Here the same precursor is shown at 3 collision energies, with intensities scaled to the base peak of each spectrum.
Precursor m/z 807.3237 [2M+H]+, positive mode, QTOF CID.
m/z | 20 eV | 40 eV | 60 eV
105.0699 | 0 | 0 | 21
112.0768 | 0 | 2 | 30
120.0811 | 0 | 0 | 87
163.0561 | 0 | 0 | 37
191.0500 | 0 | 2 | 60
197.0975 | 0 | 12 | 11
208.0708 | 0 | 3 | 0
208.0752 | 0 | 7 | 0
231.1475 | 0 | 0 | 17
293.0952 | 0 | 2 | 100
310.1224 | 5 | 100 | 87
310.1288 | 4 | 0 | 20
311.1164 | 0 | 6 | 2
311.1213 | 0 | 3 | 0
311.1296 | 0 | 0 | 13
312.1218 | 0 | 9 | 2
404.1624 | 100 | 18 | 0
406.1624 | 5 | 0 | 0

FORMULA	C20H25N3O4S
SMILES	NS(=O)(=O)N1CCC(C(=O)NCc2ccccc2COc2ccccc2)CC1
NAME	N-{[2-(phenoxymethyl)phenyl]methyl}-1-sulfamoylpiperidine-4-carboxamide
